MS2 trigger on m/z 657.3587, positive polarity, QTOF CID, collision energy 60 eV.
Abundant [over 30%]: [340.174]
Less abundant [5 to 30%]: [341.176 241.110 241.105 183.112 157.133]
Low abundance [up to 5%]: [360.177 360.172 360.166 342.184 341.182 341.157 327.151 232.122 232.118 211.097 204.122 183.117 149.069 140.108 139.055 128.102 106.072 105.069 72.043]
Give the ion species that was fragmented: [2M+Na]+
Give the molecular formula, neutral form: C16H23N5O2
List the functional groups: amide; pyrazole
In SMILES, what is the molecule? CC(=O)NC(C)(C)c1noc(-c2cc(C3CCCCC3)n[nH]2)n1
Name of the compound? N-{2-[5-(3-cyclohexyl-1H-pyrazol-5-yl)-1,2,4-oxadiazol-3-yl]propan-2-yl}acetamide
